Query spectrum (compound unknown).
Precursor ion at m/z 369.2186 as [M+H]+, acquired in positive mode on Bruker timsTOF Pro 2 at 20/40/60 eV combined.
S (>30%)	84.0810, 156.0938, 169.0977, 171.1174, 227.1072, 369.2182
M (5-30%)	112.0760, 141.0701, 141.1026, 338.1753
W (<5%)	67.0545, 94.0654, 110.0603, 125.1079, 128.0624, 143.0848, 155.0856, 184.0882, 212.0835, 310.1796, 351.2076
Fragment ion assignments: 227.1072 C15H15O2+, 171.1174 C13H15+, 169.0977 C8H13N2O2+, 156.0938 C12H12+, 84.0810 C5H10N+. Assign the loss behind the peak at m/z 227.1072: C7H14N2O. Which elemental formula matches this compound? C22H28N2O3. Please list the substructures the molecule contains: amide; benzene ring; piperidine; furan. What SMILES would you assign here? CNC(=O)C1CCCN(C(=O)c2ccc(-c3ccc(C(C)(C)C)cc3)o2)C1.
